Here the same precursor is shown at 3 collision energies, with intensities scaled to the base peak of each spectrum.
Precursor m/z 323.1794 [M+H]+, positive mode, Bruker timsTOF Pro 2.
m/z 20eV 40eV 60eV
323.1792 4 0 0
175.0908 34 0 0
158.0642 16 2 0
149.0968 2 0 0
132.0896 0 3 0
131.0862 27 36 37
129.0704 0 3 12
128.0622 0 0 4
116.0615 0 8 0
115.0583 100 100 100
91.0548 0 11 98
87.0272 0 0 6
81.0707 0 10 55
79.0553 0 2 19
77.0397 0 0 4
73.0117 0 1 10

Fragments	175.0908 C7H15N2OS+; 158.0642 C7H12NOS+; 131.0862 C10H11+; 129.0704 C10H9+; 115.0583 C6H11S+; 91.0548 C7H7+; 81.0707 C6H9+; 79.0553 C6H7+
Formula	C17H26N2O2S
Smiles	CC1(CNC(=O)NC(CCCO)c2ccccc2)CCCS1
